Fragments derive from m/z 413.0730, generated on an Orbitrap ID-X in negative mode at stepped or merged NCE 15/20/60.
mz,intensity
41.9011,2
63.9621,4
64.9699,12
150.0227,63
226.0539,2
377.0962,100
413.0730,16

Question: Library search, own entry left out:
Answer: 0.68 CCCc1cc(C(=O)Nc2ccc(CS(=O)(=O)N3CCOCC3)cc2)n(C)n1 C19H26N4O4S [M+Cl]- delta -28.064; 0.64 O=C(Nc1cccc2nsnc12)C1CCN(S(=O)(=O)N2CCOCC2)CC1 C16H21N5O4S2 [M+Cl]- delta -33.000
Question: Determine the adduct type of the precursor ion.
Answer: [M+Cl]-
Question: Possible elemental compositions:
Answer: C17H22F3O2PS (+1.5 ppm), C12H18N4O10 (+3.5 ppm), C18H19FN2O4S (-3.6 ppm), C12H26O9S2 (+4.7 ppm); 75 CHNOPSFCl formulas within 5 ppm
Question: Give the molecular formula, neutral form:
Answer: C18H19FN2O4S
Question: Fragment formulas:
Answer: 377.0962 C18H18FN2O4S-, 150.0227 C4H8NO3S-, 64.9699 HO2S-, 63.9621 O2S-
Question: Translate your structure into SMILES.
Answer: Cc1cc(NC(=O)c2cccc(S(=O)(=O)NC3CCOC3)c2)ccc1F
